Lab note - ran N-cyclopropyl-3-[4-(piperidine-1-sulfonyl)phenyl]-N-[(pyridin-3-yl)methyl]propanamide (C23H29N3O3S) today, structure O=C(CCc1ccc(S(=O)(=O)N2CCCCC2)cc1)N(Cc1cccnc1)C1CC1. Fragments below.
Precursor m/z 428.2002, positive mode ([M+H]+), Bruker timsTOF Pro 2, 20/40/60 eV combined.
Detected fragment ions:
428.2022:999 343.1122:567 92.0502:100 147.0928:98 149.1084:95 84.0816:39 279.1505:36 133.0772:30 175.0878:25 174.1286:25 120.0734:25 179.0172:21
